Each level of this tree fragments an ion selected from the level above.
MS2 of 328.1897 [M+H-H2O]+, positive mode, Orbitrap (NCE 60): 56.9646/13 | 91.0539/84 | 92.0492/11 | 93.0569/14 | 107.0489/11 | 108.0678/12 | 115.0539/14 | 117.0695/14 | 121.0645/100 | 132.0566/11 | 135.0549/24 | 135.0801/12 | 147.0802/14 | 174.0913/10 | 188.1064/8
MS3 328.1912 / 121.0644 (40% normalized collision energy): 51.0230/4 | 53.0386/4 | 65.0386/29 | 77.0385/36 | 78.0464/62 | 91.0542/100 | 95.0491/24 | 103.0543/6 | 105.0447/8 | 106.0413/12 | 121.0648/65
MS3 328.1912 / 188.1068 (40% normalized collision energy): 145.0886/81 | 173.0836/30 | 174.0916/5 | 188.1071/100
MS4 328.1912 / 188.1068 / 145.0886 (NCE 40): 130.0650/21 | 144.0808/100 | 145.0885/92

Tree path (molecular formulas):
C20H26NO3+, minus C12H17NO2 gives C8H9O+
C20H26NO3+, minus C8H12O2 gives C12H14NO+, minus C2H3O gives C10H11N+
FORMULA	C20H27NO4
SMILES	COc1ccc(C(O)C(C)NC(C)C(O)c2ccc(OC)cc2)cc1
